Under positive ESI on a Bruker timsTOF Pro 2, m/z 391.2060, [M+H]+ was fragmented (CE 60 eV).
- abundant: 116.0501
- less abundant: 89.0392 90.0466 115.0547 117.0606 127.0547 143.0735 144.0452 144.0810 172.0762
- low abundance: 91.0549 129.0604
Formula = C21H30N2O3S
Smiles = O=C(NC1CC1)c1ccc(CN(C2CC2)S(=O)(=O)CC2CCCCC2)cc1
